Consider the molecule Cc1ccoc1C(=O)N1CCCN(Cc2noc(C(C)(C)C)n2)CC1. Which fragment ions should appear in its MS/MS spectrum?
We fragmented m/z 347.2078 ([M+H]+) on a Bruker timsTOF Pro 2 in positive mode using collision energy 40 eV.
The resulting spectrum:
109.0287 29
166.0868 9
178.0868 100
221.1283 2
Collision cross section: 183.8
